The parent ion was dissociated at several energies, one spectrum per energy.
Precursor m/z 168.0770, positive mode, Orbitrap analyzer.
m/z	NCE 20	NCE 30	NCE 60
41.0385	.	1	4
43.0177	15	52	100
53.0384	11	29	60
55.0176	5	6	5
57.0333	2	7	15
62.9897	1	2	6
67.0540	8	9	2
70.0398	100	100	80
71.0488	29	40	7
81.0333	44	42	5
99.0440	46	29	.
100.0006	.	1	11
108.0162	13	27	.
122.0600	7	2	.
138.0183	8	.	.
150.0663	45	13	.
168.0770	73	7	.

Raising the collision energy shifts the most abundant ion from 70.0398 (C2H4N3+) to 43.0177 (C2H3O+).
What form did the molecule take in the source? [M+H]+. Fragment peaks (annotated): 150.0663 C7H8N3O+; 99.0440 C5H7O2+; 81.0333 C5H5O+; 71.0488 C4H7O+; 70.0398 C2H4N3+; 57.0333 C3H5O+; 53.0384 C4H5+; 43.0177 C2H3O+. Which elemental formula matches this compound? C7H9N3O2. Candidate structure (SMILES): O=C(O)C1CC(n2ccnn2)C1.
